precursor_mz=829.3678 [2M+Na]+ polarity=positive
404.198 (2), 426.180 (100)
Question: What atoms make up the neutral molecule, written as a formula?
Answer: C24H25N3O3
Question: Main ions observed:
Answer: 426.180 C24H25N3NaO3+
Question: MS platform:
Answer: Bruker timsTOF Pro 2
Question: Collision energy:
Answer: stepped 20/40/60 eV
Question: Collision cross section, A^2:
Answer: 278.1
